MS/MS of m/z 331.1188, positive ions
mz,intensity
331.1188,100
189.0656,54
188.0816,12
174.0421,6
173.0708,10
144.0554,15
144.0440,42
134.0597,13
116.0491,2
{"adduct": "[M+H]+", "formula": "C19H14N4O2", "fragments": "188.0816 C10H10N3O+; 144.0554 C8H6N3+; 144.0440 C9H6NO+; 134.0597 C8H8NO+", "smiles": "CCc1nc2cc(-c3noc(-c4cccc5[nH]ccc45)n3)ccc2o1", "instrument": "Orbitrap ID-X", "collision_energy": "stepped or merged NCE 20/60"}
